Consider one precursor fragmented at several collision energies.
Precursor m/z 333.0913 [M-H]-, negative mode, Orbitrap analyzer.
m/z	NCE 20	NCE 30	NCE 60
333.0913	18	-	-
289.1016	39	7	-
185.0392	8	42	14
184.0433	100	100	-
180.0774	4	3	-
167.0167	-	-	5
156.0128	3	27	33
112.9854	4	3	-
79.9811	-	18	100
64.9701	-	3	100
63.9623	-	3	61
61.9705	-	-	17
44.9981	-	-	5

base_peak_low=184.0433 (C8H10NO2S-); base_peak_high=79.9811 (H2NO2S-)
Question: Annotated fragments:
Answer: 289.1016 C15H17N2O2S-, 185.0392 C7H9N2O2S-, 184.0433 C8H10NO2S-, 156.0128 C6H6NO2S-, 79.9811 H2NO2S-, 64.9701 HO2S-, 63.9623 O2S-, 61.9705 NOS-
Question: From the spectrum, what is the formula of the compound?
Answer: C16H18N2O4S
Question: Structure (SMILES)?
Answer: CCc1ccc(S(=O)(=O)NC(C)c2cccnc2)cc1C(=O)O
